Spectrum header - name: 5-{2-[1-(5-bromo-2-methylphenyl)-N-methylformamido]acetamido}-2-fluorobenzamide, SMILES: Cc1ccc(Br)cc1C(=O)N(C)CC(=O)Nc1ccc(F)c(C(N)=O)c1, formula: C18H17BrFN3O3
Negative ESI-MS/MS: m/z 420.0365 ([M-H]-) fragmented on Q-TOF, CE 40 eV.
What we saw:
strong (>30%): 78.9200 153.0466 265.9819
medium (5-30%): 160.0754 250.0630 110.0413 420.0346
weak (<5%): 235.0385 240.0041
Ion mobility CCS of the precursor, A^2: 193.8
